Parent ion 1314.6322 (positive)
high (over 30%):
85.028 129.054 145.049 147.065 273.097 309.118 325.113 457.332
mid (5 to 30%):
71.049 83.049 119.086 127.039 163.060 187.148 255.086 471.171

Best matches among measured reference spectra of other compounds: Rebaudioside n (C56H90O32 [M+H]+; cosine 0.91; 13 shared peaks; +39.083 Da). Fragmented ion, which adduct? [M+NH4]+. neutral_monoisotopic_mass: 1296.5986. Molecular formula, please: C60H96O30. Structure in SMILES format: C1(O)C(OC2C(O)CC3(C)C(CCC4(C)C3CC=C3C5CC(C)(C)CCC5(C(=O)OC5OC(COC6OC(CO)C(OC7OC(C)C(O)C(O)C7O)C(O)C6O)C(O)C(O)C5OC5OC(CO)C(O)C(O)C5O)CCC34C)C2(C)C(=O)O)OC(CO)C(O)C1O. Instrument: Orbitrap ID-X, MSn scans merged into one pseudo-MS2. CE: merged NCE 15/20/40/60.
